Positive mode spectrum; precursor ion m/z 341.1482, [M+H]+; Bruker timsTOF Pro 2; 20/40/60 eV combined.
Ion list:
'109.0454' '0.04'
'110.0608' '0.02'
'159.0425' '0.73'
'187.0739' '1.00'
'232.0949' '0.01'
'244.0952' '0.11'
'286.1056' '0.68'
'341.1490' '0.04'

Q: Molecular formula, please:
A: C17H19F3N2O2
Q: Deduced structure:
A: C#CCNC(=O)CCNC(=O)C(C)(C)c1cccc(C(F)(F)F)c1
